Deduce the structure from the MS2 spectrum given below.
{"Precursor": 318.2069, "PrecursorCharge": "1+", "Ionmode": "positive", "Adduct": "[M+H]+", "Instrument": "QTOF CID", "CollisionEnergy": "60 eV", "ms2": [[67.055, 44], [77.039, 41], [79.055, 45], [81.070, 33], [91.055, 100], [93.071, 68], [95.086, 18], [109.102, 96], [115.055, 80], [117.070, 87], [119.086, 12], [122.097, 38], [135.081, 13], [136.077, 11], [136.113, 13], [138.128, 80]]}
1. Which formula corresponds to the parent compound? C19H27NO3
2. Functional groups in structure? amide, alcohol, benzene ring, piperidine
3. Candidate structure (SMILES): CC(O)(Cc1ccccc1)C(=O)N1CCC2(O)CCCCC2C1
